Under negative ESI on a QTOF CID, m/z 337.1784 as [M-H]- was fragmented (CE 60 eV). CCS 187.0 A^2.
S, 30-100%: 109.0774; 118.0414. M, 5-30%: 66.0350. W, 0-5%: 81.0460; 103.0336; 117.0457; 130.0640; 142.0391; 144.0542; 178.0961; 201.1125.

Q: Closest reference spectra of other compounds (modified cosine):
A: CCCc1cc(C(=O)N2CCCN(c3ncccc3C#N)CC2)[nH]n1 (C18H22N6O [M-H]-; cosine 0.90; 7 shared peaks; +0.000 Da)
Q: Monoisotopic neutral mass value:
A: 338.1855
Q: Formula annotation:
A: C18H22N6O
Q: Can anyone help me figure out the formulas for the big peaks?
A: 118.0414 C6H4N3-; 117.0457 C7H5N2-; 109.0774 C6H9N2-; 66.0350 C4H4N-
Q: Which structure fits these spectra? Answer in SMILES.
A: CC(C)c1cc(C(=O)N2CCCN(c3ncccc3C#N)CC2)n[nH]1
Q: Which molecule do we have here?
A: 2-{4-[5-(propan-2-yl)-1H-pyrazole-3-carbonyl]-1,4-diazepan-1-yl}pyridine-3-carbonitrile
